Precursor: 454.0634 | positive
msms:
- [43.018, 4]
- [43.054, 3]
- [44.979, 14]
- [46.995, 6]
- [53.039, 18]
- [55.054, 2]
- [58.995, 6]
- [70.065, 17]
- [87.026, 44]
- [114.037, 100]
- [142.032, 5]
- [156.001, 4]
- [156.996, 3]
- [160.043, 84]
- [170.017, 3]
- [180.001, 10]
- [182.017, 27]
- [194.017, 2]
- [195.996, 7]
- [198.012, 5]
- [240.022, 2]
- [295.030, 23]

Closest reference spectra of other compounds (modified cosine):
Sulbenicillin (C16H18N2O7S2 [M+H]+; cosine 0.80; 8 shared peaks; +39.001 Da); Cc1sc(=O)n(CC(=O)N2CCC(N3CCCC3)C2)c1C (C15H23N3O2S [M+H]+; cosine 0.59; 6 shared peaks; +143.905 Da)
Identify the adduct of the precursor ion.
[M+H]+
Neutral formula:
C19H17ClFN3O5S
Precursor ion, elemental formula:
C19H18ClFN3O5S+
Proposed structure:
Cc1onc(-c2c(F)cccc2Cl)c1C(=O)NC1C(=O)N2C1SC(C)(C)C2C(=O)O
Identity:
Flucloxacillin
Instrument:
Orbitrap ID-X, MSn scans merged into one pseudo-MS2
Energy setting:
merged NCE 15/20/40/60
